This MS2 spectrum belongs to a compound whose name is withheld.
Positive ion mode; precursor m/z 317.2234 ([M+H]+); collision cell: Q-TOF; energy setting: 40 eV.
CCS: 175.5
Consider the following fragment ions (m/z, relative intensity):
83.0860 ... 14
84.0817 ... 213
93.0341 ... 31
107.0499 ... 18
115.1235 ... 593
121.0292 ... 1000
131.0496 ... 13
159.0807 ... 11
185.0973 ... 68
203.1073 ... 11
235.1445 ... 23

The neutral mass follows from [M+H]+ as 317.2234 - 1.0073 = 316.2161 Da.
13 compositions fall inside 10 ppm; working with C19H28N2O2 (+3.3 ppm; RDBE 7).
What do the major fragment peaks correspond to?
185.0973 C13H13O+, loss of C6H16N2O
121.0292 C7H5O2+, loss of C12H24N2
115.1235 C6H15N2+, loss of C13H14O2
93.0341 C6H5O+, loss of C13H24N2O
84.0817 C5H10N+, loss of C14H19NO2
The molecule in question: ({1-[2-(cyclohexyloxy)benzoyl]pyrrolidin-3-yl}methyl)(methyl)amine (C19H28N2O2), SMILES C1CN(C(=O)c2ccccc2OC2CCCCC2)CC1CNC.
